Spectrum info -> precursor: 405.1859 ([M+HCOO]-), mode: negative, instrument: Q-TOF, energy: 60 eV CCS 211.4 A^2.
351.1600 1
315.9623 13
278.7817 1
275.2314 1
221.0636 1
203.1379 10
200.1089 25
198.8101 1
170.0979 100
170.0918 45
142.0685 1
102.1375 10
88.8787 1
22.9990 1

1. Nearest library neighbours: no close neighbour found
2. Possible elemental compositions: C20H28N2O2S (+1.5 ppm), C12H24N8O5 (+2.0 ppm), C17H26F2N2O4 (+4.5 ppm), C16H29F4O2P (+9.9 ppm); 62 CHNOPSFCl formulas within 10 ppm
3. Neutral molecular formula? C20H28N2O2S
4. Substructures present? urea; thioether; benzene ring
5. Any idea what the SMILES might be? CCSC1(CNC(=O)NC2c3ccccc3CC23CCOCC3)CC1
